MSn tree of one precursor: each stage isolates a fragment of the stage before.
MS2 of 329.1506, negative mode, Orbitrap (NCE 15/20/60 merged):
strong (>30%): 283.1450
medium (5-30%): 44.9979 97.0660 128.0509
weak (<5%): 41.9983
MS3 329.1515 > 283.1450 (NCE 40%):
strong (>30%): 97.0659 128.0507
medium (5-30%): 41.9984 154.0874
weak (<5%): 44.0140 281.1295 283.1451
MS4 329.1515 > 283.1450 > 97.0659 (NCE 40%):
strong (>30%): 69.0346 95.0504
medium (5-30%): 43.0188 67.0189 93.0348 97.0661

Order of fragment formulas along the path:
C18H21N2O4- -(CH2O2)-> C17H19N2O2- -(C11H10N2O)-> C6H9O-
ADDUCT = [M+HCOO]-
FORMULA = C17H20N2O2
SMILES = O=C(NCC1(CO)CCCC1)c1ccnc2ccccc12
